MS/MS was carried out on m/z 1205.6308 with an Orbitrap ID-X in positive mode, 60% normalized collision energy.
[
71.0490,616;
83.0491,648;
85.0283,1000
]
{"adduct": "[M+H]+", "formula": "C59H96O25", "precursor_ion": "C59H97O25+", "class": "Prenol lipids", "np_class": "Terpenoids; Triterpenoids; Lupane triterpenoids", "smiles": "C=C(C)C1CCC2(C(=O)OC3OC(COC4OC(CO)C(OC5OC(C)C(O)C(O)C5O)C(O)C4O)C(O)C(O)C3O)CCC3(C)C(CCC4C5(C)CCC(OC6OCC(O)C(O)C6OC6OC(C)C(O)C(O)C6O)C(C)(C)C5CCC43C)C12", "name": "Cussosaponin C", "main_family": "Ranunculaceae"}
